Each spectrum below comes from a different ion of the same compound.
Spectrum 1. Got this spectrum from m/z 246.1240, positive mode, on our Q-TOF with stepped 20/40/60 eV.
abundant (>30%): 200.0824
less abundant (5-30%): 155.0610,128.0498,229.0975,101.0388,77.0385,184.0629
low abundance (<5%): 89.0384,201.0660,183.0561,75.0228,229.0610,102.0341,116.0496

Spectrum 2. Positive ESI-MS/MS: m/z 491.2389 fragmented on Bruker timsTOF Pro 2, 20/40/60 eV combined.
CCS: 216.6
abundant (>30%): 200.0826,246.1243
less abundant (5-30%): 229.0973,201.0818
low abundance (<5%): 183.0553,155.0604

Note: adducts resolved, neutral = 245.1167 from 246.1240 as [M+H]+, 245.1158 from 491.2389 as [2M+H]+.
{"formula": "C13H15N3O2", "fragments": "from the [M+H]+ precursor, 229.0975 C13H13N2O2+; 200.0824 C11H10N3O+; 155.0610 C10H7N2+; 128.0498 C9H6N+; 77.0385 C6H5+", "smiles": "CCOC(=O)c1ccn(-c2cccc(CN)c2)n1", "name": "ethyl 1-[3-(aminomethyl)phenyl]-1H-pyrazole-3-carboxylate"}
